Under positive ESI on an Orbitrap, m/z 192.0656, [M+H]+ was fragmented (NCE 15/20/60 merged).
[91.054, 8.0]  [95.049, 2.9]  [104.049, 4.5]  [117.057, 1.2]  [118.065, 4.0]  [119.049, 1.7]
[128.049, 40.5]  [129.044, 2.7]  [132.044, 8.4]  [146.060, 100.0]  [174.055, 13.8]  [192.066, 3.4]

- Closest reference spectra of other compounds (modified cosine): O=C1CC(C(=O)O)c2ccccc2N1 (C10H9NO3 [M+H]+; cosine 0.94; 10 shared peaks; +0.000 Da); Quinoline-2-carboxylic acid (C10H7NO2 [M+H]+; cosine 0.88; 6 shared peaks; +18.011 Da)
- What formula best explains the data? C10H9NO3
- Which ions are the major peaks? 174.055 C10H8NO2+, 146.060 C9H8NO+, 132.044 C8H6NO+, 128.049 C9H6N+, 118.065 C8H8N+, 104.049 C7H6N+, 91.054 C7H7+
- Any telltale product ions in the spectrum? 91.054 = benzyl/tropylium
- Elucidated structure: c1ccc2c(c1)C(CC(=O)O)C(=O)N2
- So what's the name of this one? Oxindole-3-acetic acid
